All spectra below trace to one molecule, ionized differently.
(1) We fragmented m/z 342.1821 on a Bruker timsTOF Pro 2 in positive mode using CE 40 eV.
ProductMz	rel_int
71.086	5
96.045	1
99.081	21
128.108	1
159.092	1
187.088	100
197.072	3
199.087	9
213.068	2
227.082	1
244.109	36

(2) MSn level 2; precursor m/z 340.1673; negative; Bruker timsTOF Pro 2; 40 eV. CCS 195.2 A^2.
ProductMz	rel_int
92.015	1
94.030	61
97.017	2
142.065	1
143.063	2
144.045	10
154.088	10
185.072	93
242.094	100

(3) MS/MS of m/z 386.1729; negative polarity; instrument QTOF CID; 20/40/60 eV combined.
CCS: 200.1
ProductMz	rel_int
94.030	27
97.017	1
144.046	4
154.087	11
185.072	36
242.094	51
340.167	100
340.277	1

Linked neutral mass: 341.1748 from 342.1821 as [M+H]+; 341.1746 from 340.1673 as [M-H]-; 341.1747 from 386.1729 as [M+HCOO]-
formula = C19H23N3O3
fragments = from the [M+H]+ precursor, 244.109 C13H14N3O2+, 199.087 C12H11N2O+, 187.088 C11H11N2O+, 99.081 C6H11O+, 71.086 C5H11+
smiles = CC(C)(C)CC(=O)NCC(=O)Nc1cccc(Oc2ccncc2)c1
